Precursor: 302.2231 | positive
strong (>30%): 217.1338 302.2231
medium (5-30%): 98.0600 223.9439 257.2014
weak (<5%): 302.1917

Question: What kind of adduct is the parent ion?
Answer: [M+H]+
Question: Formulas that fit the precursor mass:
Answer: C18H27N3O (+1.4 ppm), C15H28FN3O2 (-2.4 ppm), C8H25F2N9O (+2.7 ppm), C16H32NO2P (-4.1 ppm), C17H32ClNO (-4.7 ppm)
Question: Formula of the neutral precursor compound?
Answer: C18H27N3O
Question: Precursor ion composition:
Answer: C18H28N3O+
Question: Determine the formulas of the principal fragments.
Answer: 257.2014 C17H25N2+; 217.1338 C13H17N2O+; 98.0600 C5H8NO+
Question: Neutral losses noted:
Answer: CH3NO (formamide (or NH3 + CO)) to 257.2014, C5H11N (piperidine) to 217.1338
Question: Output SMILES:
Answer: NC(=O)C1(N2CCCCC2)CCN(Cc2ccccc2)CC1
Question: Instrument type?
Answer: Orbitrap ID-X
Question: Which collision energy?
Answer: NCE 15
